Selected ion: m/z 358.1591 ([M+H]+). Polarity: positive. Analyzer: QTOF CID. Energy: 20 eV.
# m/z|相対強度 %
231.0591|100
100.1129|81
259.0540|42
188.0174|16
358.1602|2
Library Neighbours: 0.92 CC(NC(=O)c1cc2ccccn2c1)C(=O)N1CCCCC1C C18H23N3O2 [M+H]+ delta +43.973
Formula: C19H23N3O2S
Fragments: 259.0540 C13H11N2O2S+, 231.0591 C12H11N2OS+, 188.0174 C10H6NOS+, 100.1129 C6H14N+
Smiles: CC(NC(=O)c1ncsc1-c1ccccc1)C(=O)N1CCCCC1C
